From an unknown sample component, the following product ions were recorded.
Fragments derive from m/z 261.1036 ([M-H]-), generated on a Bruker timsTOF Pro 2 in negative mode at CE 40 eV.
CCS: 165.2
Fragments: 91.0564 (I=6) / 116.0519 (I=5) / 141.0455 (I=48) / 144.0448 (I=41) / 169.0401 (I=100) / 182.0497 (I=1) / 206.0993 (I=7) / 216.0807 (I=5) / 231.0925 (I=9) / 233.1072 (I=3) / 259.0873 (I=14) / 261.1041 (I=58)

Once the [M-H]- adduct is accounted for, M = 261.1036 + 1.0073 = 262.1109 Da.
Neutral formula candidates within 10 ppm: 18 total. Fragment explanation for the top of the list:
C17H14N2O +1.0 ppm, 98%
C7H12F2N8O +2.5 ppm, 100%
C14H15FN2O2 -3.4 ppm, 100%
Tie-break: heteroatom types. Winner C17H14N2O (+1.0 ppm, RDBE 12); runner-up C7H12F2N8O needs more element kinds.
Explaining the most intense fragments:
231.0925 C16H11N2-, loss of formaldehyde (CH2O)
169.0401 C10H5N2O-, loss of C7H8
141.0455 C9H5N2-, loss of C8H8O
116.0519 C8H6N-, loss of C9H7NO
91.0564 C7H7-, loss of C10H6N2O
Proposed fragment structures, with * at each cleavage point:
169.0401 *C(=O)Nc1cnc2ccccc2c1
141.0455 *Nc1cnc2ccccc2c1
91.0564 *c1cccc(C)c1
Hit: 3-methyl-N-(quinolin-3-yl)benzamide, C17H14N2O, Cc1cccc(C(=O)Nc2cnc3ccccc3c2)c1
